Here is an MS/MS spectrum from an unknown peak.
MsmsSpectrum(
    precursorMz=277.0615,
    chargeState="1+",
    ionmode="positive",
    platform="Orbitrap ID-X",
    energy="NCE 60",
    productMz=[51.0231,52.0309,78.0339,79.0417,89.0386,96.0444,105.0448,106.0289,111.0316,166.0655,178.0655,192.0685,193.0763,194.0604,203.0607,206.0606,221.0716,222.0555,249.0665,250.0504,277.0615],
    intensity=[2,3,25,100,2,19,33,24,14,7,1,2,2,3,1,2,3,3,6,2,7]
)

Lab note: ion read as [M+H]+, so M = 277.0615 - 1.0073 = 276.0542 Da.
Against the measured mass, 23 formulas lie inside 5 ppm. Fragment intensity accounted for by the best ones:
C9H14ClN4O2P -0.2 ppm, 92%
C13H9FN2O4 -1.5 ppm, 93%
C8H10ClFN6O2 +1.6 ppm, 99%
C7H10FN6O3P +2.2 ppm, 100%
C16H8N2O3 +2.6 ppm, 100%
Fragment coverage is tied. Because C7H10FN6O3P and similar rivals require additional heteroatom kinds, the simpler C16H8N2O3 is chosen (+2.6 ppm; RDBE 14).
Peak-by-peak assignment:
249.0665 C15H9N2O2+, loss of carbon monoxide (CO)
221.0716 C14H9N2O+, loss of C2O2
79.0417 C5H5N+, loss of C11H4NO3
78.0339 C5H4N+, loss of C11H5NO3
Annotation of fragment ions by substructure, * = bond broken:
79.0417 *c1cccnc1
78.0339 *c1cccnc1
Everything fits SJB3-019A, C16H8N2O3, SMILES O=C1c2ccccc2C(=O)c2oc(-c3cccnc3)nc21.
